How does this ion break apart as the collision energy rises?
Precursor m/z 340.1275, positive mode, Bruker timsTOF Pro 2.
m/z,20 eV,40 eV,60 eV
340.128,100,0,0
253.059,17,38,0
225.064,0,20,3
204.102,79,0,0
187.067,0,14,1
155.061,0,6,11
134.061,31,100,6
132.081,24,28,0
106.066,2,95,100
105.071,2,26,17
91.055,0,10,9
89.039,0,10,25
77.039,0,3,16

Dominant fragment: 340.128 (C16H17F3N3O2+) at low energy, 106.066 (C7H8N+) at high energy.
ADDUCT	[M+H]+
FRAGMENTS	253.059 C12H8F3N2O+, 225.064 C11H8F3N2+, 204.102 C12H14NO2+, 134.061 C8H8NO+, 106.066 C7H8N+, 91.055 C7H7+, 89.039 C7H5+, 77.039 C6H5+
FORMULA	C16H16F3N3O2
SMILES	O=C(NC1CC(O)C1)c1ccc(Cn2ccc(C(F)(F)F)n2)cc1
